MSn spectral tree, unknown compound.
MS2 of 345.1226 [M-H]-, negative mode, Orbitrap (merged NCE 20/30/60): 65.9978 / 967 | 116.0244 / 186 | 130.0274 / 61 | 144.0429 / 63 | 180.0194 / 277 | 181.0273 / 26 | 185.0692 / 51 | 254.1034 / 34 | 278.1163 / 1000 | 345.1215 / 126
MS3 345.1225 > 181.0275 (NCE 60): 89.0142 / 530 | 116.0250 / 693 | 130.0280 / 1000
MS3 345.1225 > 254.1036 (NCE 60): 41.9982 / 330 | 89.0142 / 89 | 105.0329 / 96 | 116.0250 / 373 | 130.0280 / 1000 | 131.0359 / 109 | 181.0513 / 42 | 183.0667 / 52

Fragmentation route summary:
C16H18ClN6O- -(C3H6ClN)-> C13H12N5O-
Which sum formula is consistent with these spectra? C16H19ClN6O. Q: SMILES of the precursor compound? CC1CCN(C(=O)CC#N)CC1N(C)c1nc(Cl)nc2[nH]ccc12.
